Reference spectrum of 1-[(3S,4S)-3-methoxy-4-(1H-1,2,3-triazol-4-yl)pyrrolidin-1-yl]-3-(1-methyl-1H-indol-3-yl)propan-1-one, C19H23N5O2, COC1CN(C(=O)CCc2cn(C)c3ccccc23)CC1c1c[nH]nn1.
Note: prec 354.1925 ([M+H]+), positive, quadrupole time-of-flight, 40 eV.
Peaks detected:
Intense (> 30 %): 144.082. Moderate (5–30 %): 137.083 169.109. Faint (≤ 5 %): 80.050 92.050.
CCS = 185.9
